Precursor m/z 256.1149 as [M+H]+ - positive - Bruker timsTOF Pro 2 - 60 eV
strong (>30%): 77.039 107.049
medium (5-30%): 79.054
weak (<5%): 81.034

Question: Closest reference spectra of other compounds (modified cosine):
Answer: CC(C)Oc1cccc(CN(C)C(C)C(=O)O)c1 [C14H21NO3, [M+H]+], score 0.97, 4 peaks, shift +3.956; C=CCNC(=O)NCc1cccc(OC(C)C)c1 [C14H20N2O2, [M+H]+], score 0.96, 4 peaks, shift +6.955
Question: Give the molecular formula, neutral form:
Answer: C13H15F2NO2
Question: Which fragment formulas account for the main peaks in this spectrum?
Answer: 107.049 C7H7O+; 79.054 C6H7+; 77.039 C6H5+
Question: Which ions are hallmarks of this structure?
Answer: 77.039 = phenyl
Question: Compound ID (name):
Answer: rac-(1R,3S)-2,2-difluoro-N-[(3-hydroxyphenyl)methyl]-N,3-dimethylcyclopropane-1-carboxamide
Question: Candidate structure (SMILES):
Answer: CC1C(C(=O)N(C)Cc2cccc(O)c2)C1(F)F
